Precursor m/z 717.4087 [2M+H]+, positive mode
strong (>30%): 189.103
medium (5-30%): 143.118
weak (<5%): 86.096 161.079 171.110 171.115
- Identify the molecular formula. C19H26N4O3
- Any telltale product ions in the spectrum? 86.096 = leucine/isoleucine immonium
- What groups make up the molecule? amide; lactam; primary amine; benzene ring; pyrrolidine
- In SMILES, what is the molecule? CC(C)CC(NC(=O)CN)C(=O)N1CCC2(C1)C(=O)Nc1ccccc12
- Instrument: Bruker timsTOF Pro 2
- CE: 60 eV
- Collision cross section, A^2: 275.7
